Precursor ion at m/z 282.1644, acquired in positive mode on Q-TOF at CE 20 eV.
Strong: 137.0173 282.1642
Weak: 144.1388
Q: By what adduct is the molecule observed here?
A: [M+H]+
Q: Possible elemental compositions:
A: C11H24FN3O2S (-0.7 ppm), C14H23N3OS (+3.3 ppm), C13H25ClFNO2 (+4.8 ppm), C12H25FNO3P (+5.4 ppm), C7H20FN9S (+8.8 ppm); 15 CHNOPSFCl formulas within 10 ppm
Q: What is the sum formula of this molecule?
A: C14H23N3OS
Q: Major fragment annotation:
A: 144.1388 C8H18NO+, 137.0173 C6H5N2S+
Q: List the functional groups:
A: alcohol, tertiary amine, imidazole, thiazole
Q: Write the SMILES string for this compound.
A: CC(C)(C)CN(CCCO)Cc1cn2ccsc2n1
